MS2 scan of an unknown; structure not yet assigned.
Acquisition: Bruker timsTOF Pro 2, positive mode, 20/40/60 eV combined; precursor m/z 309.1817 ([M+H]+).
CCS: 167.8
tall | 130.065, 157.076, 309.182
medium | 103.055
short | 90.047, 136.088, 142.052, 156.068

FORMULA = C17H20N6
SMILES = Cc1nnc2n1CC(NCc1ccc(-n3ccnc3)cc1)CC2
